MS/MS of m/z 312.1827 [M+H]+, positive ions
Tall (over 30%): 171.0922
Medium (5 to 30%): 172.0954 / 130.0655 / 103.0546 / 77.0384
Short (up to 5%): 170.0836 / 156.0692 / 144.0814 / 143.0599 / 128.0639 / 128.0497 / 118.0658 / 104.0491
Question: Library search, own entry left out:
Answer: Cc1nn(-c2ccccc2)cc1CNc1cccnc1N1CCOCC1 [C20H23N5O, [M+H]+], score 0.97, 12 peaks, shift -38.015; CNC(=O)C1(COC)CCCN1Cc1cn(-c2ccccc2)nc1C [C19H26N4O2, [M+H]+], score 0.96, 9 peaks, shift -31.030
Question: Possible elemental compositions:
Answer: C14H30FNOS2 (+0.4 ppm), C17H21N5O (+2.6 ppm), C13H26FNO6 (+3.2 ppm), C16H26ClN3O (-3.3 ppm); 20 CHNOPSFCl formulas within 10 ppm
Question: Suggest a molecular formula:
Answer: C17H21N5O
Question: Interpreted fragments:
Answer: 171.0922 C11H11N2+; 77.0384 C6H5+
Question: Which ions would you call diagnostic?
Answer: 77.0384 = phenyl
Question: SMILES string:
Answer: CC(C)(C)c1nnc(NCc2cn(-c3ccccc3)nc2C)o1
Question: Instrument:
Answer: Bruker timsTOF Pro 2
Question: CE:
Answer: 20/40/60 eV combined
Question: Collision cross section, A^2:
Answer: 182.7
